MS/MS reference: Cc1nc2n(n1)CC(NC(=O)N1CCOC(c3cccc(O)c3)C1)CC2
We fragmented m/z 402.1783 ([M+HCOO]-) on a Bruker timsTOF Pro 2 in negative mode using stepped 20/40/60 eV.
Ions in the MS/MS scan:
# big peaks [30-100%]
178.088 [C10H12NO2-]; 356.173 [C18H22N5O3-]
# mid-size peaks [5-30%]
121.030 [C7H5O2-]; 148.077 [C9H10NO-]
# small peaks [0-5%]
135.045 [C8H7O2-]
Ion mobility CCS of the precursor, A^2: 198.3
